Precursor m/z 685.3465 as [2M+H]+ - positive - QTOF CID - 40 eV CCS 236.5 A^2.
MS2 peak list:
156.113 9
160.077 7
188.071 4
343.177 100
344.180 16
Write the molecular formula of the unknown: C18H22N4O3. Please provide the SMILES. COc1ccc2[nH]cc(CC(=O)N3CCC4C(C3)NC(=O)N4C)c2c1.
